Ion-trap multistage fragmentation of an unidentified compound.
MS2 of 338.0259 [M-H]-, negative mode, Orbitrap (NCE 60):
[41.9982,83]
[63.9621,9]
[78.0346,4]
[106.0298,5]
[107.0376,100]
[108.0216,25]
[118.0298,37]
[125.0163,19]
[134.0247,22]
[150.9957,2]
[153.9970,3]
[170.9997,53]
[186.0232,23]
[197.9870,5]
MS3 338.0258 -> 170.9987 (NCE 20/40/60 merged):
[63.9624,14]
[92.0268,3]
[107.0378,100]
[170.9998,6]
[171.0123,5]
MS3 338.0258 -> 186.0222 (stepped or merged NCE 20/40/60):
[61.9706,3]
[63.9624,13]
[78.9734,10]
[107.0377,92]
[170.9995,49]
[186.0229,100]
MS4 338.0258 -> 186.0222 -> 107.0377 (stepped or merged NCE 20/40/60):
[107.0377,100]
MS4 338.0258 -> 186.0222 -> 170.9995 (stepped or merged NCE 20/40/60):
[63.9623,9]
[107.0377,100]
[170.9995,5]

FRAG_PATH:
C15H13ClNO4S- -(C9H8ClO)-> C6H5NO3S-
C15H13ClNO4S- -(C8H5ClO)-> C7H8NO3S- -(CH3)-> C6H5NO3S-
Question: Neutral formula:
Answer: C15H14ClNO4S
Question: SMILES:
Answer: COc1ccc(S(=O)(=O)NC(=O)Cc2ccc(Cl)cc2)cc1
